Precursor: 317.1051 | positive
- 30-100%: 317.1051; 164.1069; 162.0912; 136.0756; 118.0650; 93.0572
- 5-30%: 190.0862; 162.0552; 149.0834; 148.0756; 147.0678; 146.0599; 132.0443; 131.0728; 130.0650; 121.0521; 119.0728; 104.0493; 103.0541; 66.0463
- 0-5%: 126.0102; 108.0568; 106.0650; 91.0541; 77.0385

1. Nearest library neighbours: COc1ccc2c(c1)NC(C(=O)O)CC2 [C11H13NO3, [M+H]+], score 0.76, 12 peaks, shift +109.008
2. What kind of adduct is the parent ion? [M+H]+
3. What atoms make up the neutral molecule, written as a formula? C17H17ClN2O2
4. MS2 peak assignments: 190.0862 C11H12NO2+; 164.1069 C10H14NO+; 162.0912 C10H12NO+; 136.0756 C8H10NO+; 131.0728 C9H9N+; 130.0650 C9H8N+; 118.0650 C8H8N+; 93.0572 C6H7N+
5. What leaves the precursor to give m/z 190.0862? C6H6ClN
6. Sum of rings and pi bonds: 10
7. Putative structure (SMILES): COc1ccc2c(c1)CCCN2C(=O)Nc1ccc(Cl)cc1
8. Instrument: Orbitrap ID-X, MSn scans merged into one pseudo-MS2
9. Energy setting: merged NCE 20/30/40/60
